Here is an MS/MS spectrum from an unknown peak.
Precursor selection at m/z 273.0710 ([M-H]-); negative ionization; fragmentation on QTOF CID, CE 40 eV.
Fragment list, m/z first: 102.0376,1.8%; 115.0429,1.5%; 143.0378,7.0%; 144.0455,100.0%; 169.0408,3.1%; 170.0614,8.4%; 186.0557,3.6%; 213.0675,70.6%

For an [M-H]- ion, the uncharged species has mass 273.0710 + 1.0073 = 274.0783 Da.
Accurate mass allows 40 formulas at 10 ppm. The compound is C14H14N2O2S (+2.5 ppm, 9 rings plus double bonds).
Fragment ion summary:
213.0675 C12H9N2O2-, loss of C2H4S
186.0557 C11H8NO2-, loss of C3H5NS
169.0408 C10H5N2O-, loss of C4H8OS
144.0455 C9H6NO-, loss of C5H7NOS
143.0378 C9H5NO-, loss of C5H8NOS
Proposed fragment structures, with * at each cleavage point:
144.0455 *c1c[nH]c2ccccc2c1=O
143.0378 *c1c[nH]c2ccccc2c1=O
Hence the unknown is O=C(c1c[nH]c2ccccc2c1=O)N1CCSCC1, corresponding to C14H14N2O2S.
